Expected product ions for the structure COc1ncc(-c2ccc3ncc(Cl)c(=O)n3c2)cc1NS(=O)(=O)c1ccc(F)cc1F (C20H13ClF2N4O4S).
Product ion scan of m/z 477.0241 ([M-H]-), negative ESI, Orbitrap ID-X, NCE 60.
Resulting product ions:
TALL, over 30%: 113.0206 [C6H3F2-]. MEDIUM, 5 to 30%: 93.0142 [C6H2F-]	176.9826 [C6H3F2O2S-]. SHORT, up to 5%: 157.0105	314.0610	377.0246.
